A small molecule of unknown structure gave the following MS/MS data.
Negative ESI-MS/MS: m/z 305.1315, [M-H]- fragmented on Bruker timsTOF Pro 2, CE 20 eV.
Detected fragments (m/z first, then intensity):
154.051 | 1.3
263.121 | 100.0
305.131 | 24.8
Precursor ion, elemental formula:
C16H18FN2O3-
Write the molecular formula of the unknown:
C16H19FN2O3
How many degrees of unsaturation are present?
8
What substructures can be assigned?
amide; benzene ring; morpholine; aryl fluoride
Connectivity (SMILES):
CC(=O)N1CCOCC1C(=O)Nc1ccc(C2CC2)c(F)c1
